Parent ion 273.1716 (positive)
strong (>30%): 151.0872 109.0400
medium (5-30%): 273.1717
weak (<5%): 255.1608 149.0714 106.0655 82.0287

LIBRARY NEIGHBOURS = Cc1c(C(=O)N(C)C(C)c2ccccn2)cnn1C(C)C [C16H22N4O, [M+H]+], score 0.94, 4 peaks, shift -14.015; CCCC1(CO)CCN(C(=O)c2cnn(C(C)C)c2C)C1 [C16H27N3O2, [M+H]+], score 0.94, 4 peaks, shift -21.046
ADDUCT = [M+H]+
CANDIDATE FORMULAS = C7H22ClFN8 (+1.2 ppm), C15H20N4O (+2.2 ppm), C14H25ClN2O (-4.5 ppm), C9H22F2N4O3 (-6.1 ppm), C10H20F4N4 (+7.0 ppm); 10 CHNOPSFCl formulas within 10 ppm
FORMULA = C15H20N4O
SMILES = Cc1cccnc1CNC(=O)c1cnn(C(C)C)c1C
INSTRUMENT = Bruker timsTOF Pro 2
COLLISION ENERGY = stepped 20/40/60 eV
CCS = 168.9
